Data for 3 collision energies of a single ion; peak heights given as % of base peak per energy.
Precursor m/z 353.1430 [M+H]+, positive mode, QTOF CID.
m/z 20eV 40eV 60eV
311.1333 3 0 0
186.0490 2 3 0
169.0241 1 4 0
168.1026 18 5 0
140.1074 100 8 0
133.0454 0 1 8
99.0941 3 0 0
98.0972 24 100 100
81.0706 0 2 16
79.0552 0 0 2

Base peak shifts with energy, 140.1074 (C8H14NO+) first, then 98.0972 (C6H12N+) at the top of the ramp.
{"formula": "C18H22ClFN2O2", "smiles": "CC(=O)NC(CC1CCC1)C(=O)NC1CC1c1ccc(Cl)c(F)c1"}
